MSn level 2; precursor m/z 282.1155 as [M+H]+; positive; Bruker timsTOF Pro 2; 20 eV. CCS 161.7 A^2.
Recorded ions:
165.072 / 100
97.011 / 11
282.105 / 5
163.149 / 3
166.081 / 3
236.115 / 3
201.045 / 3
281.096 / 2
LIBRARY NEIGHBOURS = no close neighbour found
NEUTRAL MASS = 281.1086
FORMULA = C14H19NO3S
PRECURSOR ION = C14H20NO3S+
FRAGMENTS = 166.081 C10H14S+; 165.072 C10H13S+; 97.011 C5H5S+
SMILES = CC(NC(=O)C1(c2cccs2)CCCCC1)C(=O)O
NAME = (2R)-2-{[1-(thiophen-2-yl)cyclohexyl]formamido}propanoic acid
